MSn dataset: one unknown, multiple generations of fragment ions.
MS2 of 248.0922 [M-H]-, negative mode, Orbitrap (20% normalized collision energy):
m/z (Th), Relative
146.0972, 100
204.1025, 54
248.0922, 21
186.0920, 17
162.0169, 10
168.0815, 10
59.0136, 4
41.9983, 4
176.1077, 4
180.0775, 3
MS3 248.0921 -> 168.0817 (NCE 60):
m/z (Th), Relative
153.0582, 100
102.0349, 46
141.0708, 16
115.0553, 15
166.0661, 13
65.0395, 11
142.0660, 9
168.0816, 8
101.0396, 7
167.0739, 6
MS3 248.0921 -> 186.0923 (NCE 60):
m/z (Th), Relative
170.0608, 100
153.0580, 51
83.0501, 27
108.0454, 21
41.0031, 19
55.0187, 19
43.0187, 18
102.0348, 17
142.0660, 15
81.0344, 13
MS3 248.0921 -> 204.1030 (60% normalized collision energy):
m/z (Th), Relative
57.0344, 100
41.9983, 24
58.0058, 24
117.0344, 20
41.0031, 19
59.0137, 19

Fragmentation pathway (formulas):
C13H14NO4- -(CH4O4)-> C12H10N-
C13H14NO4- -(CH2O3)-> C12H12NO-
C13H14NO4- -(CO2)-> C12H14NO2-
Q: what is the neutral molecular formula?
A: C13H15NO4
Q: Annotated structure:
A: c1(CN2C(=O)COC(C)C2C(=O)O)ccccc1
